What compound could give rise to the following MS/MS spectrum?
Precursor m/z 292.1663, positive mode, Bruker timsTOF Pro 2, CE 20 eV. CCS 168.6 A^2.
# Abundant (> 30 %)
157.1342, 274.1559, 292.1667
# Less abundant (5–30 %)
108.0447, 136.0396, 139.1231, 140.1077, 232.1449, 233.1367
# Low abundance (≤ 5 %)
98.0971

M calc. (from [M+H]+): 292.1663 - 1.0073 = 291.1590 Da
For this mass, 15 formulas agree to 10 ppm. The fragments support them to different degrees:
C15H21N3O3 +2.5 ppm, 97%
C10H22ClN7O +5.5 ppm, 93%
C9H22N7O2P +6.1 ppm, 87%
Highest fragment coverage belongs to C15H21N3O3, which deviates by +2.5 ppm and has RDBE 7.
Breaking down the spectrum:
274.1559 C15H20N3O2+, loss of water (H2O)
232.1449 C13H18N3O+, loss of C2H4O2
157.1342 C8H17N2O+, loss of C7H5NO2
140.1077 C8H14NO+, loss of C7H8N2O2
139.1231 C8H15N2+, loss of C7H7NO3
136.0396 C7H6NO2+, loss of C8H16N2O
108.0447 C6H6NO+, loss of C9H16N2O2
For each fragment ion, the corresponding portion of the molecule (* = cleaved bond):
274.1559 *c1ccc(CC(=O)N2CCCCC2CNC(C)=O)nc1
232.1449 *NCC1CCCCN1C(=O)Cc1ccc(*)cn1
157.1342 *N1CCCCC1CNC(C)=O
136.0396 *C(=O)Cc1ccc(O)cn1
The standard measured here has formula C15H21N3O3 and structure CC(=O)NCC1CCCCN1C(=O)Cc1ccc(O)cn1.
